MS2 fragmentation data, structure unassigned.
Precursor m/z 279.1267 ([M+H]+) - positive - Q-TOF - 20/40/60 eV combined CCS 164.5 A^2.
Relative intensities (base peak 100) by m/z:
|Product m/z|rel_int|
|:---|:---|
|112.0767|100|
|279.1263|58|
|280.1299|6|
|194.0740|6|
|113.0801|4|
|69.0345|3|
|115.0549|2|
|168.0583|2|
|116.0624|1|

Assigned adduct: [M+H]+. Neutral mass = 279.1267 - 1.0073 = 278.1194 Da.
Mass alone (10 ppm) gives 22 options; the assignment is C15H19ClN2O, error +3.0 ppm, RDBE 7.
How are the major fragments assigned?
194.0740 C11H13ClN+, loss of C4H7NO
112.0767 C6H10NO+, loss of C9H10ClN
69.0345 C4H5O+, loss of C11H15ClN2
Formula C15H19ClN2O - structure O=C(NCCN1CCc2c(Cl)cccc2C1)C1CC1.
